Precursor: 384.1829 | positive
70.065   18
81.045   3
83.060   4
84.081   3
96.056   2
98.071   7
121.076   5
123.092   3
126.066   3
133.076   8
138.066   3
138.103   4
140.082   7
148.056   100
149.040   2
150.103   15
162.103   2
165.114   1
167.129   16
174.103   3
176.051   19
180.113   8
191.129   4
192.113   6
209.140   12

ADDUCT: [M+H]+
FORMULA: C20H22FN5O2
RDBE: 12
GROUPS: amide, benzene ring, indole, piperidine, pyrazole, aryl fluoride
SMILES: CC(=O)Nc1cn[nH]c1C1CCCN(C(=O)Cc2c[nH]c3cc(F)ccc23)C1
INSTRUMENT: Orbitrap ID-X
COLLISION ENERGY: 60% (normalized)
